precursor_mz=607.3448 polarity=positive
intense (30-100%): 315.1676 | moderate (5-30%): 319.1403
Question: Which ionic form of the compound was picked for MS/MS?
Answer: [2M+Na]+
Question: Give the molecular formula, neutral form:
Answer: C16H24N2O3
Question: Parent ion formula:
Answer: C32H48N4NaO6+
Question: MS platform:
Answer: Bruker timsTOF Pro 2
Question: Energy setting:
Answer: 40 eV
Question: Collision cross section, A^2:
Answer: 234.4
